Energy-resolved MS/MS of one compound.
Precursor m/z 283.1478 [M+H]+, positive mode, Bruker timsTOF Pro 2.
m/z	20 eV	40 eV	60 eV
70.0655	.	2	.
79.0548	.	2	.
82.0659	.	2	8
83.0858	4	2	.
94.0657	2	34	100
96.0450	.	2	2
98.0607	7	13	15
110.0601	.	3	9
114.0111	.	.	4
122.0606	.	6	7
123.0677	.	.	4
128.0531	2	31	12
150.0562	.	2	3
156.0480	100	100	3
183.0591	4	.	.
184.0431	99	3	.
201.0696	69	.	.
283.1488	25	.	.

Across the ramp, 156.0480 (C7H10NOS+) is the base peak at the low end and 94.0657 (C6H8N+) at the high end.
Fragments: 201.0696 C8H13N2O2S+; 184.0431 C8H10NO2S+; 156.0480 C7H10NOS+; 128.0531 C6H10NS+; 98.0607 C5H8NO+; 94.0657 C6H8N+
Formula: C14H22N2O2S
Smiles: CCC1(NC(=O)C2CSC3(C)CCC(=O)N23)CCC1
